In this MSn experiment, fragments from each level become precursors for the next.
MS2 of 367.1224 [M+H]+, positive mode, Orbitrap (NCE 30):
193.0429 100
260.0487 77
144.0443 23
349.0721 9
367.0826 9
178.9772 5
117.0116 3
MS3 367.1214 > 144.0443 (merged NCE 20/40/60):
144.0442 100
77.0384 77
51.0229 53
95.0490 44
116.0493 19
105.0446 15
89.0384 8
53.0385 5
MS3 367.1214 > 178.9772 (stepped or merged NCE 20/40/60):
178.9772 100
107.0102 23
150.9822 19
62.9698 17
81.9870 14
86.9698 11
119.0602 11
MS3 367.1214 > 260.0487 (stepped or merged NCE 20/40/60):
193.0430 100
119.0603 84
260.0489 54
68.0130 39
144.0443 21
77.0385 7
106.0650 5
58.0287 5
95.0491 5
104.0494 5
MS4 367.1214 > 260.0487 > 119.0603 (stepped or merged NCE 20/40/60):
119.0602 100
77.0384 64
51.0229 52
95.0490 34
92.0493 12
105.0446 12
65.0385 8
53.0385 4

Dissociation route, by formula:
C19H19N4O2S+ -(C13H18N)-> C6HN3O2S+
C19H19N4O2S+ -(C7H9N)-> C12H10N3O2S+
Suggest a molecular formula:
C19H18N4O2S
Can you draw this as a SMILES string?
Cc1ccc(NC(=O)CSc2nc(=O)cc(N)n2-c2ccccc2)cc1
